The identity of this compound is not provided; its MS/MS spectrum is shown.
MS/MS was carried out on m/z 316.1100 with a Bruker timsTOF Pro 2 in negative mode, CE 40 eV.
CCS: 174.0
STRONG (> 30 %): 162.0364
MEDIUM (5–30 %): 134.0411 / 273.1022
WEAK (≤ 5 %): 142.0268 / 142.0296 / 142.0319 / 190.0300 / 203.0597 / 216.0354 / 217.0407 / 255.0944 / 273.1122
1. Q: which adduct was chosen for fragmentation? [M-H]-
2. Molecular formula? C16H16FN3O3
3. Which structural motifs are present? amide, benzene ring, pyridine, pyrrolidine, aryl fluoride
4. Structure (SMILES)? CC1CN(C(=O)c2cc(=O)[nH]c3cc(F)ccc23)CC1C(N)=O
